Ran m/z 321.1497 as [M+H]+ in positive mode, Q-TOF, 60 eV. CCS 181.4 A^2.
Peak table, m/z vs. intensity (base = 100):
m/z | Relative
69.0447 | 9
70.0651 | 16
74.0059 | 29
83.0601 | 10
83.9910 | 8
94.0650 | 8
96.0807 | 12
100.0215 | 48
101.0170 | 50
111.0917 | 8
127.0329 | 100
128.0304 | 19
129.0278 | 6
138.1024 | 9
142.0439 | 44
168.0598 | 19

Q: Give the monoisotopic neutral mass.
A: 320.1419
Q: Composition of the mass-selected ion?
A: C14H21N6OS+
Q: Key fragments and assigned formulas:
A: 142.0439 C5H8N3S+; 127.0329 C5H7N2S+; 101.0170 C3H5N2S+
Q: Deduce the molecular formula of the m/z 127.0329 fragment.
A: C5H7N2S+
Q: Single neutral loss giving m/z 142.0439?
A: C9H13N3O
Q: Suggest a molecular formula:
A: C14H20N6OS
Q: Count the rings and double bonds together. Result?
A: 8
Q: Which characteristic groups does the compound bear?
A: tertiary amine; piperazine
Q: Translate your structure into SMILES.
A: Cc1nsc(N2CCN(C(C)c3nc(C4CC4)no3)CC2)n1
